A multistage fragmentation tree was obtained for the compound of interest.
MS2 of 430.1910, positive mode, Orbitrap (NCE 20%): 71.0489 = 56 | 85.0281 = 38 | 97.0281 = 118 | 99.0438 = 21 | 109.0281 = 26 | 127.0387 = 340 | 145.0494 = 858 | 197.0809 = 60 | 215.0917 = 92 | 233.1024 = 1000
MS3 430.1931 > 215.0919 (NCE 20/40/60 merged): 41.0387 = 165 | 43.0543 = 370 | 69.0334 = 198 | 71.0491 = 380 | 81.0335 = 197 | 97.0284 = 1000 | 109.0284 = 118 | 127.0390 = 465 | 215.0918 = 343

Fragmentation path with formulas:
C16H32NO12+ -(C6H17NO7)-> C10H15O5+
1. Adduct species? [M+NH4]+
2. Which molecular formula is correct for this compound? C16H28O12
3. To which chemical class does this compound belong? Organic oxygen compounds > Organooxygen compounds > Carbohydrates and carbohydrate conjugates
4. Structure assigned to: alpha-D-Glucopyranoside, alpha-D-glucopyranosyl, 3-(2-methylpropanoate)
5. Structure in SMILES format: OCC1OC(OC2OC(CO)C(O)C(OC(=O)C(C)C)C2O)C(O)C(O)C1O
